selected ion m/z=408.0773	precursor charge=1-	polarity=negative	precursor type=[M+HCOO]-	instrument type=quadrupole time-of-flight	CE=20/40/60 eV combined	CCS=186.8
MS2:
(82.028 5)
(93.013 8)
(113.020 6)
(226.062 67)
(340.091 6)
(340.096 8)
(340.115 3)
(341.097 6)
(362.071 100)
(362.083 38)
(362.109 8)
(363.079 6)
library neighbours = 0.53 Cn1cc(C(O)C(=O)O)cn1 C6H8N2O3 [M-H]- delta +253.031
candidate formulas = C17H15ClFN3O3 (+1.4 ppm), C17H18ClN3O2S (-4.8 ppm), C12H21ClF3N3S2 (-7.3 ppm), C12H11FN9O2P (+9.3 ppm); 112 CHNOPSFCl formulas within 10 ppm
formula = C17H18ClN3O2S
fragments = 363.079 C17H18ClN3O2S-; 362.071 C17H17ClN3O2S-; 82.028 C4H4NO-
smiles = O=C(Cc1csc(N2CCCC2=O)n1)NCCc1ccc(Cl)cc1
